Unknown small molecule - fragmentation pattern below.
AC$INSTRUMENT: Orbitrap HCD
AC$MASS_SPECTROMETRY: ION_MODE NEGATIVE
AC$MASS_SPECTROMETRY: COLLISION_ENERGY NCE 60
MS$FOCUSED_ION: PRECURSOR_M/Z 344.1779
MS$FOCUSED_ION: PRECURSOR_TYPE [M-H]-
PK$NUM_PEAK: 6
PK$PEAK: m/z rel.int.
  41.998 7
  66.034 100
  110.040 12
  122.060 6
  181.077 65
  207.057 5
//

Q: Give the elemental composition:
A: C19H24FN3O2
Q: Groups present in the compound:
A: amide, benzene ring, aryl fluoride
Q: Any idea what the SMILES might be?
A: c1ccn(C(CC(C)C)C(=O)Nc2ccc(F)c(C(=O)N(C)C)c2)c1
